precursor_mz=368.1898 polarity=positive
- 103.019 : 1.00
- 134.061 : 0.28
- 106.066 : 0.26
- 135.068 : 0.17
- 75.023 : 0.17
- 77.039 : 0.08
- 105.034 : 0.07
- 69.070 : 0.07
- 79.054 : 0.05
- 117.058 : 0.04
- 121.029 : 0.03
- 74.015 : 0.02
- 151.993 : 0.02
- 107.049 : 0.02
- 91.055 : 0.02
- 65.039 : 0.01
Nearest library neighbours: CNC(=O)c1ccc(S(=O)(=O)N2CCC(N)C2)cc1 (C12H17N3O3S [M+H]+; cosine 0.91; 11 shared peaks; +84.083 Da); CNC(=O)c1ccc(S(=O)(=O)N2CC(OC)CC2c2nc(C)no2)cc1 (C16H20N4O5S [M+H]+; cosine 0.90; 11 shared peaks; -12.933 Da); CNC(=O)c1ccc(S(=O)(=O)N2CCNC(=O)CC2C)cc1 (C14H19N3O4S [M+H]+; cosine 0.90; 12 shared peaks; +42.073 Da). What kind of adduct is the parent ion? [M+H]+. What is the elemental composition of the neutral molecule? C19H29NO4S. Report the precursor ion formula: C19H30NO4S+. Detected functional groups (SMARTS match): amide; sulfone; methoxy; benzene ring. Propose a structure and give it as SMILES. COCCS(=O)(=O)c1ccc(C(=O)N(C)C2CCC(C)(C)CC2)cc1. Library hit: N-(4,4-dimethylcyclohexyl)-4-(2-methoxyethanesulfonyl)-N-methylbenzamide. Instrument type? Bruker timsTOF Pro 2. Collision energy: 60 eV. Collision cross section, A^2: 192.4.
